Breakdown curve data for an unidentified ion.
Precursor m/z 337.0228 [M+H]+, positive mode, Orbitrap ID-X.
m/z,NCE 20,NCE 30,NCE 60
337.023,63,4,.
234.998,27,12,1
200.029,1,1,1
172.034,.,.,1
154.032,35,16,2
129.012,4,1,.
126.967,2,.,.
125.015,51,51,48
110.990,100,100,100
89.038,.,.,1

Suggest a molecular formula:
C15H13ClN2OS2
Q: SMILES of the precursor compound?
O=C(c1cccs1)N1CCN=C1SCc1ccccc1Cl
